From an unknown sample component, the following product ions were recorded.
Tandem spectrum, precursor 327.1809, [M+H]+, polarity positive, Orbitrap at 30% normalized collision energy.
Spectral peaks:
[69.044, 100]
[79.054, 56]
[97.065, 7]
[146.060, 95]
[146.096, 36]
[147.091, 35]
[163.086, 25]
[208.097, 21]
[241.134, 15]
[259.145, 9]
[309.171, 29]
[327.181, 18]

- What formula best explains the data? C18H22N4O2
- Which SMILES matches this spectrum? n1(CC2CC(O)C(NC(=O)c3ccnc4c3CCC4)C2)cccn1
